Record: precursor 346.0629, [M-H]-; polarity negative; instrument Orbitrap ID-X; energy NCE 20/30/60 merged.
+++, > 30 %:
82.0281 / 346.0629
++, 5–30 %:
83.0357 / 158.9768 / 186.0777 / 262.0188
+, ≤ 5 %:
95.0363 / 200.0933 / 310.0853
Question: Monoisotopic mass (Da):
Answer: 347.0705
Question: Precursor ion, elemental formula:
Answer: C16H14Cl2N5-
Question: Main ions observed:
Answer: 262.0188 C14H10Cl2N-; 186.0777 C9H8N5-; 158.9768 C7H5Cl2-; 83.0357 C2H3N4-; 82.0281 C2H2N4-
Question: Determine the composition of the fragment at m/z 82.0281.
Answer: C2H2N4-
Question: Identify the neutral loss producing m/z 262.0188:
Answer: C2H4N4
Question: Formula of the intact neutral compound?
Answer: C16H15Cl2N5
Question: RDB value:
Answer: 11
Question: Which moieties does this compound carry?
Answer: aniline nitrogen; benzene ring; aryl chloride
Question: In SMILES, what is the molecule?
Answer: Clc1cccc(Cl)c1CNc1ccc(CNc2ncn[nH]2)cc1
